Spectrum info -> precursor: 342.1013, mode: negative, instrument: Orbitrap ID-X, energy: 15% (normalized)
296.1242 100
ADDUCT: [M+Cl]-
FORMULA: C18H17N3O2
